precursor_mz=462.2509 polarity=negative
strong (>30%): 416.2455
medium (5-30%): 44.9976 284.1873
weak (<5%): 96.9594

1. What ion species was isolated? [M+HCOO]-
2. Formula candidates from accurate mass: C25H31N5O (-0.4 ppm), C25H39NS2 (+0.7 ppm), C19H36ClF4N3 (-1.7 ppm), C15H37F2N7S2 (+1.7 ppm), C22H37F2NO2S (+3.3 ppm); 25 CHNOPSFCl formulas within 5 ppm
3. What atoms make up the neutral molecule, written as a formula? C25H31N5O
4. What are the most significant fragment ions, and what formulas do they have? 416.2455 C25H30N5O-, 284.1873 C16H22N5-
5. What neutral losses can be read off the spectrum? CH2O2 (formic acid from the adduct) to 416.2455
6. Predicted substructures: amide; benzene ring; pyridine; piperidine
7. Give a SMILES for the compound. c1cccc(CCC(=O)N2CCCC3(C2)Nc2cccnc2N=C3NC2CCCC2)c1
8. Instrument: Orbitrap ID-X
9. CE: 20% (normalized)
